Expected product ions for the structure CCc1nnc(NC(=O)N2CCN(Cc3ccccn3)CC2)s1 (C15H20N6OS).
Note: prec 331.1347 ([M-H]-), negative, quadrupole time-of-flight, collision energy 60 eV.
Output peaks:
92.0498 18 C6H6N-
125.0562 33
151.0568 17
151.0639 45
244.1154 100
